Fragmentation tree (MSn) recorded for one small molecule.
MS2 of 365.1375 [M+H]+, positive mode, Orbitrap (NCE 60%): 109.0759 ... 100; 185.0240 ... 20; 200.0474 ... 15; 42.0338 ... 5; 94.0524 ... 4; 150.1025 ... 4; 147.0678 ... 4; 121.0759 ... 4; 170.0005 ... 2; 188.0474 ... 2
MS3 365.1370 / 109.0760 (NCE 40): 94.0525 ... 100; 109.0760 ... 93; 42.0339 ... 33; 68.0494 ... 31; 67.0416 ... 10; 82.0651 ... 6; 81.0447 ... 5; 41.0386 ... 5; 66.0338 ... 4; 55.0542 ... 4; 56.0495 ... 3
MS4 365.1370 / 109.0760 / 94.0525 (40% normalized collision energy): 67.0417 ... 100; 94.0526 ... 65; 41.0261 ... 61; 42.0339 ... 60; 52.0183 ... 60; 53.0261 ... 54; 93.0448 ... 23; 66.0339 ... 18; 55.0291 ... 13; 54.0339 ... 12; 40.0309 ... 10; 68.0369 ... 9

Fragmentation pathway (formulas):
C17H22ClN4O3+, minus C11H13ClN2O3 gives C6H9N2+, minus CH3 gives C5H6N2+
{"formula": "C17H21ClN4O3", "smiles": "c1(NC(=O)CN2CCc3c(ncn3C)C2)cc(Cl)c(OC)cc1OC"}
